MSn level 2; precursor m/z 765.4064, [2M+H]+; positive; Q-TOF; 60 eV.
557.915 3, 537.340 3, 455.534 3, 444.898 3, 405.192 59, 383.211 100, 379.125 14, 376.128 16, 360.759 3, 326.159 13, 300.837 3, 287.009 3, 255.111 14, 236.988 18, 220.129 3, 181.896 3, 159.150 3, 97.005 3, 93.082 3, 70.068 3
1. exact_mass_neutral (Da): 382.2005
2. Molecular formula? C21H26N4O3
3. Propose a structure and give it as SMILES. CN1CCN(C(=O)Cc2cccc(NC(=O)c3coc(C4CCC4)n3)c2)CC1
